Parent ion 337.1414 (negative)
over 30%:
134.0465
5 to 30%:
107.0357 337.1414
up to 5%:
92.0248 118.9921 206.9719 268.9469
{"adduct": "[M-H]-", "formula": "C17H18N6O2", "fragments": "134.0465 C5H4N5-", "groups": "amide, benzene ring, imidazole, pyrimidine", "smiles": "Nc1ncnc2c1ncn2CCC(=O)NC1COc2ccccc2C1", "instrument": "Orbitrap ID-X", "collision_energy": "stepped or merged NCE 15/20/30/60"}
